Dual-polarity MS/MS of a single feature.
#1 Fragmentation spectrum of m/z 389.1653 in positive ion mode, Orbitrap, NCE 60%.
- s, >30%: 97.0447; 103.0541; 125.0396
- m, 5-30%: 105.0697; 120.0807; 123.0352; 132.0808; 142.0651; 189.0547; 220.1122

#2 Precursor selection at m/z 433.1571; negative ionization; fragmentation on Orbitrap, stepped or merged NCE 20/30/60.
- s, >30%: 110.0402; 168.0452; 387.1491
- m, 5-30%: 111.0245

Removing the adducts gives 388.1580 from 389.1653 as [M+H]+; 388.1589 from 433.1571 as [M+HCOO]-.
{"formula": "C24H21FN2O2", "fragments": "from the [M+HCOO]- precursor, 168.0452 C11H6NO-, 111.0245 C9H3-", "smiles": "O=C(COc1ccc(F)cc1)NCC(c1ccccc1)c1c[nH]c2ccccc12"}
